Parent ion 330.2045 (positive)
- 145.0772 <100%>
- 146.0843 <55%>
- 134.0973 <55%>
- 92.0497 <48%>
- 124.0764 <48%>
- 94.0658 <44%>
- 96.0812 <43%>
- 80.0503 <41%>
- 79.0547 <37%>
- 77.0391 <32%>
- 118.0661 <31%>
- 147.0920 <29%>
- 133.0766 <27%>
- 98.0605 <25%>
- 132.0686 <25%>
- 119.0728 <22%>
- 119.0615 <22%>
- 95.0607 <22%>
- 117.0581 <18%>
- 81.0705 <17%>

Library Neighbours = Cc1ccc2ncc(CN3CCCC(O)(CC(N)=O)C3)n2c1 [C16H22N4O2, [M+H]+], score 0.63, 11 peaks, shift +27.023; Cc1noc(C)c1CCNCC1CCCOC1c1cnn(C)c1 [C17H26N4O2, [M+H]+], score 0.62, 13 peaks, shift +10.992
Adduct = [M+H]+
Formula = C16H23N7O
Smiles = CC1CC(CNC(=O)CC2CCC2)CN1c1ccc2nnnn2n1
Instrument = Bruker timsTOF Pro 2
Collision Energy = 60 eV
Ccs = 182.2
